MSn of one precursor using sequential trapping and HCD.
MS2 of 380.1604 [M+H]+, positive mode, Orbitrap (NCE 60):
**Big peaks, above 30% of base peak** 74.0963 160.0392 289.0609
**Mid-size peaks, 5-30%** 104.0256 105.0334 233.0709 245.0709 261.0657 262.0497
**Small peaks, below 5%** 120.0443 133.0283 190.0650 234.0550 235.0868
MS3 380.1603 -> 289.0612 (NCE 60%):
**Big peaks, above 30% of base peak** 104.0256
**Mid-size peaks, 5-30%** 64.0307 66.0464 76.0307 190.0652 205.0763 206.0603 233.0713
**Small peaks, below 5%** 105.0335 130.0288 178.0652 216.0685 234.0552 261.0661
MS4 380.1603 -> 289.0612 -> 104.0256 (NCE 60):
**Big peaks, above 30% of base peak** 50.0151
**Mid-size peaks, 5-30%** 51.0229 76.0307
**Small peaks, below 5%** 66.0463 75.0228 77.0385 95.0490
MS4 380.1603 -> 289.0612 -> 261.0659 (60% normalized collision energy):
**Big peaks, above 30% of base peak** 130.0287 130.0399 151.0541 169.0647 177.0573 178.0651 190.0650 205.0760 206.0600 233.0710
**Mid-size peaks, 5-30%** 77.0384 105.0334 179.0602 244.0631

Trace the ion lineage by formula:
C21H22N3O4+ -(C4H13NO)-> C17H9N2O3+ -(C10H5N2O2)-> C7H4O+
C21H22N3O4+ -(C4H13NO)-> C17H9N2O3+ -(CO)-> C16H9N2O2+
{"formula": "C21H21N3O4", "smiles": "c1ccc2c(c1)C(=O)N(CC(=O)Nc1ccccc1C(=O)N(CC)CC)C2=O"}
